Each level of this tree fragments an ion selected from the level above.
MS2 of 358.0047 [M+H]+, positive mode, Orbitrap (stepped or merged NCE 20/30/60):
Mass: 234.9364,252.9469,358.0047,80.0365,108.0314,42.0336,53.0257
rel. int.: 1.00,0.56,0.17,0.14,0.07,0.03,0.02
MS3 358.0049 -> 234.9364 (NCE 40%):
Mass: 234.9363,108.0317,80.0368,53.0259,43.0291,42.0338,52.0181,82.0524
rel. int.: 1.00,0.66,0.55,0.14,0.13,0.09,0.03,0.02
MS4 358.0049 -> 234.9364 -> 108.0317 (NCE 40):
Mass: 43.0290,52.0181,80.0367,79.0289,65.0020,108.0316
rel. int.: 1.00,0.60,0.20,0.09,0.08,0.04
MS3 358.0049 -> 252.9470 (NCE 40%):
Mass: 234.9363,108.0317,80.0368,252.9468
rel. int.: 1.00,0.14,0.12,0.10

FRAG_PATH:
C12H13IN3O2+ -(C7H9NO)-> C5H4IN2O+ -(I)-> C5H4N2O+
{"formula": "C12H12IN3O2", "smiles": "COc1cccc(NC(=O)c2nn(C)cc2I)c1"}
